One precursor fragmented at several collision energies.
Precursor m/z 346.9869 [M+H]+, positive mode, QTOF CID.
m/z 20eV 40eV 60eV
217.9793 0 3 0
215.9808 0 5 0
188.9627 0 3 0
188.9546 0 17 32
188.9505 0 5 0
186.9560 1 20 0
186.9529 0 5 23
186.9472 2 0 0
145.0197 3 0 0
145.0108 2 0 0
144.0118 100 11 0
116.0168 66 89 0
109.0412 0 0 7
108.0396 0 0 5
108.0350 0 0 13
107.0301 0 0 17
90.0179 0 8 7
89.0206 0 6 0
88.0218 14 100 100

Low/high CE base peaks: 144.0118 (C5H6NO2S+) / 88.0218 (C3H6NS+).
Annotate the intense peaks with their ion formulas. 186.9560 C7H5BrF+; 144.0118 C5H6NO2S+; 116.0168 C4H6NOS+; 107.0301 C7H4F+; 88.0218 C3H6NS+. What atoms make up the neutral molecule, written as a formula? C12H12BrFN2O2S. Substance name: N-[(2-bromo-5-fluorophenyl)methyl]-2-(4-oxo-1,3-thiazolidin-3-yl)acetamide. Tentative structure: O=C(CN1CSCC1=O)NCc1cc(F)ccc1Br.
